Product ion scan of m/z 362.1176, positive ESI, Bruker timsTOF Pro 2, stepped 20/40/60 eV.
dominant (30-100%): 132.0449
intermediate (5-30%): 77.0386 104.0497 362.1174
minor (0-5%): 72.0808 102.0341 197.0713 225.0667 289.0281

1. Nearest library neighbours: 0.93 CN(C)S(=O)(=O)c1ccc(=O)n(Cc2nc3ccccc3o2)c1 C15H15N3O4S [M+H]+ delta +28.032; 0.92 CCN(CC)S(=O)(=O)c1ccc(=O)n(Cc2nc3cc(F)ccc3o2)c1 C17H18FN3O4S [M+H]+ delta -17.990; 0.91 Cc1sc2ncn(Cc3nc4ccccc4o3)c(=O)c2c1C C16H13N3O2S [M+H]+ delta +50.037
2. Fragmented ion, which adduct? [M+H]+
3. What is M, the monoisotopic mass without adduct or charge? 361.1096
4. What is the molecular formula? C17H19N3O4S
5. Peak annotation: 289.0281 C13H9N2O4S+, 132.0449 C8H6NO+, 104.0497 C7H6N+, 102.0341 C7H4N+, 77.0386 C6H5+
6. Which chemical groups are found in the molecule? sulfonamide, benzene ring, pyridine
7. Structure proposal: c1c(S(=O)(=O)N(CC)CC)ccc(=O)n1Cc1nc2ccccc2o1
8. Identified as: 1-[(1,3-benzoxazol-2-yl)methyl]-N,N-diethyl-6-oxo-1,6-dihydropyridine-3-sulfonamide
